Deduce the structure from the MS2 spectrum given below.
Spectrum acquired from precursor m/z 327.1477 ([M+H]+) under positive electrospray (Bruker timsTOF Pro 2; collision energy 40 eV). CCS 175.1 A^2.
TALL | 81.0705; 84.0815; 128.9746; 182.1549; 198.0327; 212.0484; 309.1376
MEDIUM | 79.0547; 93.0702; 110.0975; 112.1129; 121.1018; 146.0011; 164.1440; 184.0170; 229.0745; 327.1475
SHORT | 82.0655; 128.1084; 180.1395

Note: [M+H]+ assumed; M = 327.1477 - 1.0073 = 326.1404 Da.
Taking C16H23ClN2O3 from the 43 candidates at 10 ppm (+2.2 ppm error, RDBE 6).
Breaking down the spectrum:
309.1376 C16H22ClN2O2+, loss of water (H2O)
198.0327 C9H9ClNO2+, loss of C7H15NO
184.0170 C8H7ClNO2+, loss of C8H17NO
182.1549 C11H20NO+, loss of C5H4ClNO2
128.9746 C5H2ClO2+, loss of C11H22N2O
84.0815 C5H10N+, loss of C11H14ClNO3; tetrahydropyridinium (piperidine type)
81.0705 C6H9+, loss of C10H15ClN2O3
Bond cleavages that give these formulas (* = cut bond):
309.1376 *C1CCCCC1N1CCC(NC(=O)c2ccoc2Cl)CC1
182.1549 *C1CCN(C2CCCCC2O)CC1
128.9746 *C(=O)c1ccoc1Cl
84.0815 *C1CCN(*)CC1
Annotation: O=C(NC1CCN(C2CCCCC2O)CC1)c1ccoc1Cl, C16H23ClN2O3
